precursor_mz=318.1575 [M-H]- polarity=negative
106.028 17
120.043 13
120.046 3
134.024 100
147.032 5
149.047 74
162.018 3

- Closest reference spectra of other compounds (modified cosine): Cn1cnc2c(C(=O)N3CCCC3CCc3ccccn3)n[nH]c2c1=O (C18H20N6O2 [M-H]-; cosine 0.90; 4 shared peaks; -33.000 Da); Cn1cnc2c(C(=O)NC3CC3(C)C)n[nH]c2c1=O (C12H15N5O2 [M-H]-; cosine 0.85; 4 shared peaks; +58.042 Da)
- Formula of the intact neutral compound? C15H21N5O3
- Assign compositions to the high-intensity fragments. 149.047 C6H5N4O-, 147.032 C6H3N4O-, 106.028 C6H4NO-
- Enter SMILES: [nH]1nc(C(=O)N2CCOCC(C(C)C)C2)c2ncn(C)c(=O)c12
- Instrument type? Bruker timsTOF Pro 2
- Which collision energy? 60 eV
- Collision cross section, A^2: 179.9
